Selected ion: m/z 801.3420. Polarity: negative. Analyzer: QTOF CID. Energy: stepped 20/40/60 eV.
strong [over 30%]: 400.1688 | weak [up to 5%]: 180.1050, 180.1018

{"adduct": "[2M-H]-", "neutral_mass": "401.1751", "formula": "C21H24FN3O4", "smiles": "CCCc1c(C(=O)Nc2ccc(F)c(N3CCCC3=O)c2)[nH]c(C)c1C(=O)OC"}
